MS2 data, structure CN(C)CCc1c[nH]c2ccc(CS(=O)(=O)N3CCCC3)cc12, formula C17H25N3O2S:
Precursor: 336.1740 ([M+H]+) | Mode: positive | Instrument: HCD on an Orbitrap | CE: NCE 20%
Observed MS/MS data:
58.065[100] [C3H8N+] 158.096[4] [C11H12N+] 201.138[34] [C13H17N2+] 291.116[9] [C15H19N2O2S+] 336.174[31] [C17H26N3O2S+]
